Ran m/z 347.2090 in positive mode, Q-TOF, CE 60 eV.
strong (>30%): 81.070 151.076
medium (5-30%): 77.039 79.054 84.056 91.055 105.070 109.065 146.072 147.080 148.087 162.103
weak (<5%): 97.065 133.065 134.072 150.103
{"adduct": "[M+H]+", "formula": "C18H26N4O3", "smiles": "Cc1oc(C(C)C)cc1C(=O)NCC1CC(c2nncn2C)CC1O"}
